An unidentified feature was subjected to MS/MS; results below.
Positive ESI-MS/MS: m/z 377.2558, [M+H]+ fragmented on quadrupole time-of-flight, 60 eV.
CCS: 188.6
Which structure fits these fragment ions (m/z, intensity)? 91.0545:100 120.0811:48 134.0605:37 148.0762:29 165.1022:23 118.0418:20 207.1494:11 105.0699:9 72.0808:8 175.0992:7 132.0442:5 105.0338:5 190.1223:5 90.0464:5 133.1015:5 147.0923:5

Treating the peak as [M+H]+ leaves a neutral of 377.2558 - 1.0073 = 376.2485 Da.
Mass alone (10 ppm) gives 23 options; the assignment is C20H32N4O3, error +2.9 ppm, RDBE 7.
How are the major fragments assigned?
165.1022 C9H13N2O+, loss of C11H20N2O2
148.0762 C9H10NO+, loss of C11H23N3O2
134.0605 C8H8NO+, loss of C12H25N3O2
120.0811 C8H10N+, loss of C12H23N3O3
91.0545 C7H7+, loss of C13H26N4O3; benzyl/tropylium
Give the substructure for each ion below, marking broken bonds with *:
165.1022 *NCc1ccc(C(=O)N(*)C)cc1
148.0762 *Cc1ccc(C(=O)N(*)C)cc1
91.0545 *Cc1ccc(*)cc1
Match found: C20H32N4O3 / CCCNC(=O)NC(C)(C)C(=O)NCc1ccc(C(=O)N(C)C(C)C)cc1
